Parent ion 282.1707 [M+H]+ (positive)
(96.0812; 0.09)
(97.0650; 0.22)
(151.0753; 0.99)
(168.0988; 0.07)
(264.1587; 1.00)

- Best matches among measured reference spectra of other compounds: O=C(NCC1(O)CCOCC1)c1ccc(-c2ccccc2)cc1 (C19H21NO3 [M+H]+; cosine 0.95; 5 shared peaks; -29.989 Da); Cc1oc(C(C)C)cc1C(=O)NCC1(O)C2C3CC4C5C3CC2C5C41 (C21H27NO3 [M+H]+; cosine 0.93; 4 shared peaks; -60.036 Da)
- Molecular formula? C15H23NO4
- SMILES: C1CC(O)(CNC(=O)c2cc(C(C)C)oc2C)CCO1
- Which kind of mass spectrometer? Bruker timsTOF Pro 2
- Collision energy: 20 eV
- CCS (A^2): 243.8
